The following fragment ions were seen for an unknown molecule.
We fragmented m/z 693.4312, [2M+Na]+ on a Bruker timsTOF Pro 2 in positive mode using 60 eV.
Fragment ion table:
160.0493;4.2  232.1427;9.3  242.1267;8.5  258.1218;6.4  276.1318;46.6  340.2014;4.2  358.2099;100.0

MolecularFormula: C18H29N3O3
Deduced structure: Cc1c(NC(=O)C(C)(O)C2CCC2)c(=O)n(C2CCCCC2)n1C
